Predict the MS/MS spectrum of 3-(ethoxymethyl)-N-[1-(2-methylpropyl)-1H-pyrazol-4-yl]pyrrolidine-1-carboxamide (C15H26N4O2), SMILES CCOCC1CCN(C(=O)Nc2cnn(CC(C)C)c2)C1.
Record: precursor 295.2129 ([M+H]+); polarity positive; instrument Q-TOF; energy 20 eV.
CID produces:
strong (>30%): 130.1232 [C7H16NO+] 156.1024 [C8H14NO2+] 166.0981 [C8H12N3O+] 295.2138 [C15H27N4O2+]
medium (5-30%): 84.0817 [C5H10N+] 110.0355 [C4H4N3O+] 112.0763 [C6H10NO+]
weak (<5%): 128.0712 [C6H10NO2+] 239.1516 [C11H19N4O2+]
